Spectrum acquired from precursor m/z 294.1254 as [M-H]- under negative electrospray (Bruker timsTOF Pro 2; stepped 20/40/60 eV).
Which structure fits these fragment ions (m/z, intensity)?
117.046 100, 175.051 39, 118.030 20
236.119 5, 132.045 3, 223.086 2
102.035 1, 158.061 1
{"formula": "C17H17N3O2", "groups": "amide, aniline nitrogen, nitrile, benzene ring", "smiles": "CNC(=O)COc1ccccc1CNc1ccc(C#N)cc1"}
